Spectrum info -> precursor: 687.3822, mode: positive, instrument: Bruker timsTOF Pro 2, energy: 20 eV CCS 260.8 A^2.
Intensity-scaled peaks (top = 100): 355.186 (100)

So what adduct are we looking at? [2M+Na]+
Neutral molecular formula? C16H24N6O2
Annotate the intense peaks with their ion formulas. 355.186 C16H24N6NaO2+
